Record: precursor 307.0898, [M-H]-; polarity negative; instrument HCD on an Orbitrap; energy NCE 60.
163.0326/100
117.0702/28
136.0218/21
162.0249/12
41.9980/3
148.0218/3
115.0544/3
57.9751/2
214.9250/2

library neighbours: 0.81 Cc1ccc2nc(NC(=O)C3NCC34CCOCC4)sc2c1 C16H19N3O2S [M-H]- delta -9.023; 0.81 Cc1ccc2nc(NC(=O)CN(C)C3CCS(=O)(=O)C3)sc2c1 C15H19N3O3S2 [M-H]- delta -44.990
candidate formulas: C12H18ClF5O (+1.4 ppm), C18H16N2OS (-4.1 ppm), C12H15F3N2O4 (-4.3 ppm); 28 CHNOPSFCl formulas within 5 ppm
formula: C18H16N2OS
precursor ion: C18H15N2OS-
rdbe: 12
smiles: Cc1ccc2nc(NC(=O)C3CC3c3ccccc3)sc2c1
